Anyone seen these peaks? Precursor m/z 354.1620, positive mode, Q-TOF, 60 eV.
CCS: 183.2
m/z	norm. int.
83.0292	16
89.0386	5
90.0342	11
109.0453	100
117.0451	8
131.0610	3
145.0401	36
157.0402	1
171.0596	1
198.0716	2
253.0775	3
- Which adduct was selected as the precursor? [M+H]+
- Formula: C20H20FN3O2
- Which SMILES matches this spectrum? O=C(c1n[nH]c2ccccc12)N(Cc1cccc(F)c1)CC1CCCO1
